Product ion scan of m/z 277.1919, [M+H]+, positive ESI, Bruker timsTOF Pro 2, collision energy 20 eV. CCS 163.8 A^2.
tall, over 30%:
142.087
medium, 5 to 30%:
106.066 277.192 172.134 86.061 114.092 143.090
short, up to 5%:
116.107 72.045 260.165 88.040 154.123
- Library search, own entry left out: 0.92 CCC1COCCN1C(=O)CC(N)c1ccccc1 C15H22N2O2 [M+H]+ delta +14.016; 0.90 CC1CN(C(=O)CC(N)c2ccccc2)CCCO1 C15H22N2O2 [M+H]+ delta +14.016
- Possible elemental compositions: C14H29O3P (-2.9 ppm), C16H24N2O2 (+3.1 ppm), C9H21FN8O (+8.6 ppm), C13H28N2O2S (-9.1 ppm); 8 CHNOPSFCl formulas within 10 ppm
- Suggest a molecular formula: C16H24N2O2
- Calculated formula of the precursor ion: C16H25N2O2+
- Anyone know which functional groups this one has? amide; primary amine; benzene ring; morpholine
- What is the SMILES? O1CCN(C(=O)C(C)C(N)c2ccccc2)C(C)C1C
- Which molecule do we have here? 3-amino-1-(2,3-dimethylmorpholin-4-yl)-2-methyl-3-phenylpropan-1-one
